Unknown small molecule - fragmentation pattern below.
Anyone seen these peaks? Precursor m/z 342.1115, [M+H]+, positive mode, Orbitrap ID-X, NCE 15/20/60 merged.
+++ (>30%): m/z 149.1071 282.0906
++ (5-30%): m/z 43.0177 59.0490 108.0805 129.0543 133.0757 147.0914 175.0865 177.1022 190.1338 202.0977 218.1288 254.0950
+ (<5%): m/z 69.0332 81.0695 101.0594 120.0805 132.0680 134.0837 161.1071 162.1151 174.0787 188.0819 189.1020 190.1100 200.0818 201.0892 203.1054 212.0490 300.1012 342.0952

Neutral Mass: 341.1045
Precursor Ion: C14H20N3O5S+
Fragments: 282.0906 C12H16N3O3S+; 129.0543 C6H9O3+; 59.0490 C3H7O+
Neutral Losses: C2H4O2 (acetic acid) to 282.0906
Formula: C14H19N3O5S
Rdbe: 7
Groups: ester; amide; aniline nitrogen; sulfonamide; benzene ring
Smiles: CC(=O)OC(C)(C)C(=O)Nc1ccc2c(c1)N(C)S(=O)(=O)N2C
